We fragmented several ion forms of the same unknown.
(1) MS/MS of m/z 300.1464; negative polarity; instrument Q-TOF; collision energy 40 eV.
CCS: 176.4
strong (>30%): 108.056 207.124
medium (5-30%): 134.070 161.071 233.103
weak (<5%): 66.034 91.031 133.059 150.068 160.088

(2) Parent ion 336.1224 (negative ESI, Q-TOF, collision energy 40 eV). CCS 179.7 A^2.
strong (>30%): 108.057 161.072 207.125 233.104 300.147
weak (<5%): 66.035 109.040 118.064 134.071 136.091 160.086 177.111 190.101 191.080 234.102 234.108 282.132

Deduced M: 301.1537 from 300.1464 as [M-H]-, 301.1530 from 336.1224 as [M+Cl]-.
- What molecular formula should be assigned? C15H19N5O2
- MS2 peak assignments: from the [M-H]- precursor, 233.103 C11H13N4O2-, 207.124 C10H15N4O-, 161.071 C9H9N2O-, 108.056 C5H6N3-, 91.031 C5H3N2-
- Resolved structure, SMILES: Cc1nccc(NC2COCCC2NC(=O)c2ccc[nH]2)n1
